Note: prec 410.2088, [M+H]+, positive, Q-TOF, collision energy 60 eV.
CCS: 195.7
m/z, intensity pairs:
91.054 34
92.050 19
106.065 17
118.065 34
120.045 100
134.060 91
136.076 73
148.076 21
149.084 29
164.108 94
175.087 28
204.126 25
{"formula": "C23H27N3O4", "smiles": "CCOc1ccccc1N1CCN(C2CC(=O)N(c3ccccc3OC)C2=O)CC1"}
